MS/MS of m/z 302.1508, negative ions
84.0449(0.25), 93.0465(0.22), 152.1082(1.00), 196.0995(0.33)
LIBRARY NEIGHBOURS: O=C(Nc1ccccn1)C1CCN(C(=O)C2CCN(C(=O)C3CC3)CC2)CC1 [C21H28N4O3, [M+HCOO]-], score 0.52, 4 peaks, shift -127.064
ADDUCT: [M-H]-
CANDIDATE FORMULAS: C16H21N3O3 (-0.7 ppm), C11H22ClN7O (+2.1 ppm), C16H21F4N (-9.7 ppm); 22 CHNOPSFCl formulas within 10 ppm
FORMULA: C16H21N3O3
FRAGMENTS: 152.1082 C9H14NO-, 93.0465 C5H5N2-, 84.0449 C4H6NO-
SMILES: O=C(Nc1cnccc1CO)C1CCCN(C(=O)C2CC2)C1
NAME: 1-cyclopropanecarbonyl-N-[4-(hydroxymethyl)pyridin-3-yl]piperidine-3-carboxamide
INSTRUMENT: Bruker timsTOF Pro 2
COLLISION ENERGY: 40 eV
CCS: 194.4
